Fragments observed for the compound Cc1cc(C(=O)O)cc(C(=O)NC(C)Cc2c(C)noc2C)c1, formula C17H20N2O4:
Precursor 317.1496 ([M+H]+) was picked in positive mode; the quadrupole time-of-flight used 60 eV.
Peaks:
 mass/charge           RA
-------------------------
     77.0393          100
     79.0551           45
     80.0501           20
     81.0572           18
     89.0390           27
     90.0467           48
     93.0704            3
     94.0656           14
     96.0812           17
    107.0499           29
    115.0550            3
    117.0577            3
    118.0417           21
    122.0603            3
    132.0805            2
    133.0881            3
    135.0446           63
    144.0806            5
    163.0392           24
    170.0967            3
